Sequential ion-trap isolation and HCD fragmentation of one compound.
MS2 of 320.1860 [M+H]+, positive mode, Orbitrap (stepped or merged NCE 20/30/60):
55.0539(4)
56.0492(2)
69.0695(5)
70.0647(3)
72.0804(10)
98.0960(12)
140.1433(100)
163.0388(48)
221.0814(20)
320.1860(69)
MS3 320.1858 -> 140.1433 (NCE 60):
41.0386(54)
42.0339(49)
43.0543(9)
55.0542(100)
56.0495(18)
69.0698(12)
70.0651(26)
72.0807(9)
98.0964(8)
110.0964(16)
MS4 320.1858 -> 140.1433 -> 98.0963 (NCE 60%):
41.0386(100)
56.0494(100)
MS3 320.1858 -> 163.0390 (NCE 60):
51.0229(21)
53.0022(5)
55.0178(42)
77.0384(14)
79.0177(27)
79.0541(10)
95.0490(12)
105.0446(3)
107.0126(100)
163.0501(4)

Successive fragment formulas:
C18H26NO4+ -(C9H8O4)-> C9H18N+ -(C3H6)-> C6H12N+
C18H26NO4+ -(C9H19NO)-> C9H7O3+
- What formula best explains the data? C18H25NO4
- Translate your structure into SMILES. CC1CCN(CC(C)OC(=O)c2ccc3c(c2)OCCO3)CC1
